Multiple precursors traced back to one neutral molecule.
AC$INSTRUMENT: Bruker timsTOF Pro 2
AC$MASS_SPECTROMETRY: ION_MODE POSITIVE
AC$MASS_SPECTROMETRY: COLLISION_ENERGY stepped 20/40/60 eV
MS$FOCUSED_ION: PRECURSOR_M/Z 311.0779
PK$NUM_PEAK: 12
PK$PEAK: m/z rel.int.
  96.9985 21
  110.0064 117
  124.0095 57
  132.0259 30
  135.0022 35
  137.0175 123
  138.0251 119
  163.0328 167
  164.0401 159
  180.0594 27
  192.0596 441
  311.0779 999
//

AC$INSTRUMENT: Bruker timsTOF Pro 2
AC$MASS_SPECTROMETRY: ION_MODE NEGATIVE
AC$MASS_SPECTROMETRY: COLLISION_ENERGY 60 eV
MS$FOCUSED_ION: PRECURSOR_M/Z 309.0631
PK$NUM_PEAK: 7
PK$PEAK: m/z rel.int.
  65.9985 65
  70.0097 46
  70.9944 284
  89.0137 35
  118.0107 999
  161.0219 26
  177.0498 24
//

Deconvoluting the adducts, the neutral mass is 310.0706 from 311.0779 as [M+H]+; 310.0704 from 309.0631 as [M-H]-.
{"formula": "C13H12F2N4OS", "fragments": "from the [M-H]- precursor, 118.0107 C4H2F2NO-, 70.0097 C3HFN-, 65.9985 C3NO-", "smiles": "CCc1nc(NCc2cc(C(F)F)on2)c2ccsc2n1"}
